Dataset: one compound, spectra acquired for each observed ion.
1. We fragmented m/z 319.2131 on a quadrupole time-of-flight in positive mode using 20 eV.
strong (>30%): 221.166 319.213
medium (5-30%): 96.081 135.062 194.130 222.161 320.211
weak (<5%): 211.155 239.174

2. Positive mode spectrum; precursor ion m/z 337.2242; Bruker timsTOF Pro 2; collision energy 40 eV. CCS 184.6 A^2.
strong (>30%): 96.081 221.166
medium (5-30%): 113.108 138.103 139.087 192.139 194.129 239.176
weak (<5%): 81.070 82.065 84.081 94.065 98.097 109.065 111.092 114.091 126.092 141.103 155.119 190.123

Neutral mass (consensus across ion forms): 336.2164 from 319.2131 as [M+H-H2O]+; 336.2169 from 337.2242 as [M+H]+
{"formula": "C17H28N4O3", "fragments": "from the [M+H]+ precursor, 221.166 C13H21N2O+, 194.129 C10H16N3O+, 139.087 C7H11N2O+, 138.103 C7H12N3+, 96.081 C6H10N+", "smiles": "CCc1nc(CN2CCCC(NC(=O)CC3(O)CCCC3)C2)no1"}
